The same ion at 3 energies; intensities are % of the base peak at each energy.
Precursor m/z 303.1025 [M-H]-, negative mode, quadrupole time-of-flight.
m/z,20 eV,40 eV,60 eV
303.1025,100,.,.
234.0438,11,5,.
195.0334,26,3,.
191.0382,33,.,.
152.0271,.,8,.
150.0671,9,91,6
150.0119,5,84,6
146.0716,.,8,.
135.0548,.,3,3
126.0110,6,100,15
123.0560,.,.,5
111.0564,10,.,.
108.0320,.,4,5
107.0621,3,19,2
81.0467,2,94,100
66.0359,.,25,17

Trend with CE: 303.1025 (C15H16ClN4O-) dominant early, 81.0467 (C4H5N2-) dominant late.
FRAGMENTS: 195.0334 C9H8ClN2O-, 191.0382 C10H8ClN2-, 150.0671 C7H8N3O-, 150.0119 C8H5ClN-, 126.0110 C6H5ClN-, 111.0564 C5H7N2O-, 81.0467 C4H5N2-, 66.0359 C4H4N-
FORMULA: C15H17ClN4O
SMILES: Cc1cc(C(=O)N2CCN(c3cccc(Cl)c3)CC2)[nH]n1
